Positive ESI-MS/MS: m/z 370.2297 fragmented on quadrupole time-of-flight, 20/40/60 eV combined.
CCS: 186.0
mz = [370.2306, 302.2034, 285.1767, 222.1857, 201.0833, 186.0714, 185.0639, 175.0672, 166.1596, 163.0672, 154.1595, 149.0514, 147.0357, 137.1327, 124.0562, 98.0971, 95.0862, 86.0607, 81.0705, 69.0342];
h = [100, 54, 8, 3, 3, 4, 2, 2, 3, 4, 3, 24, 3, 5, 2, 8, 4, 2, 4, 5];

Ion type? [M+H]+. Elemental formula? C22H28FN3O. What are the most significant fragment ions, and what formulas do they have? 302.2034 C18H25FN3+; 285.1767 C18H22FN2+; 163.0672 C9H8FN2+; 149.0514 C8H6FN2+; 137.1327 C10H17+; 98.0971 C6H12N+; 95.0862 C7H11+; 69.0342 C4H5O+. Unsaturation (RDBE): 10. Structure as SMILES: N#Cc1c(F)cccc1N1CCC(C2CCCCCN2C(=O)C2CC2)CC1.
